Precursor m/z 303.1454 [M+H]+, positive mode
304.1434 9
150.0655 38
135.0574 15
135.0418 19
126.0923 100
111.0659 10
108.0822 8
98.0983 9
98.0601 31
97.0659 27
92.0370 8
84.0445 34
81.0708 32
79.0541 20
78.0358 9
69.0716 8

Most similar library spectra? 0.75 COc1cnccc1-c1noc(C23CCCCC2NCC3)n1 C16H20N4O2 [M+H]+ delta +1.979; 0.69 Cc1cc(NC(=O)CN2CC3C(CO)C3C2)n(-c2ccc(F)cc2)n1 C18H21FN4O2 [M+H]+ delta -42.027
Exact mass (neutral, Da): 302.1379
Predicted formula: C15H18N4O3
Proposed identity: 4-[3-(2-methoxypyridin-3-yl)-1,2,4-oxadiazol-5-yl]-4-(propan-2-yl)pyrrolidin-2-one
Top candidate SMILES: COc1ncccc1-c1noc(C2(C(C)C)CNC(=O)C2)n1
Instrument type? Bruker timsTOF Pro 2
Which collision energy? stepped 20/40/60 eV
Collision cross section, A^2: 167.6
